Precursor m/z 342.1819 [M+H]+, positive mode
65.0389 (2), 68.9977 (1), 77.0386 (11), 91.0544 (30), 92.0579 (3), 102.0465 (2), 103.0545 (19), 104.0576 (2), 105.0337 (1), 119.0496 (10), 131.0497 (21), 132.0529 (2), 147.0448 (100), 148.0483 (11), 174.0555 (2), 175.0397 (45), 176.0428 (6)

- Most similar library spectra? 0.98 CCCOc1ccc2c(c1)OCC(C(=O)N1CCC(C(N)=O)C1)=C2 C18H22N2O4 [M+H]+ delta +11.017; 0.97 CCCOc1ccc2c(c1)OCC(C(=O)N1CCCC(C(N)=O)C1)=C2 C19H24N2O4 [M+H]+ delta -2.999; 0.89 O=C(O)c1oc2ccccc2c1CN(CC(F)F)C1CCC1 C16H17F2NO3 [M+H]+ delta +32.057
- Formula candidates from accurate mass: C19H23N3O3 (+2.0 ppm), C9H21F2N9O3 (+3.2 ppm), C14H29FNO5P (-6.2 ppm), C16H27N3O3S (-7.9 ppm), C15H19N9O (+9.9 ppm); 42 CHNOPSFCl formulas within 10 ppm
- Formula: C19H23N3O3
- Exercise: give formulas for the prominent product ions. 175.0397 C10H7O3+, 147.0448 C9H7O2+, 91.0544 C7H7+
- What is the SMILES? C1Oc2cc(OCCC)ccc2C=C1C(=O)NC(C)Cn1cccn1
- MS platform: Bruker timsTOF Pro 2
- Collision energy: 60 eV
- CCS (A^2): 192.7
